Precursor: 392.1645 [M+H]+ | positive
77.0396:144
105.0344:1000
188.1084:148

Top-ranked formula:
C19H25N3O4S
What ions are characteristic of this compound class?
105.0344 = benzoyl, 77.0396 = phenyl
Compound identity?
1-benzoyl-N-{[3-(propan-2-yl)-1,2-oxazol-5-yl]methyl}piperidine-3-sulfonamide
SMILES:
CC(C)c1cc(CNS(=O)(=O)C2CCCN(C(=O)c3ccccc3)C2)on1
MS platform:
Bruker timsTOF Pro 2
Which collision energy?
40 eV
CCS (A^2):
185.8
